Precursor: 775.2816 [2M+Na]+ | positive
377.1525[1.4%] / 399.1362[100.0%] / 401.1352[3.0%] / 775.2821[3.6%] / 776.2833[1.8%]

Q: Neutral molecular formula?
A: C19H24N2O4S
Q: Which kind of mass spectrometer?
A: Bruker timsTOF Pro 2
Q: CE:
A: 20/40/60 eV combined
Q: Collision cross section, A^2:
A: 258.6
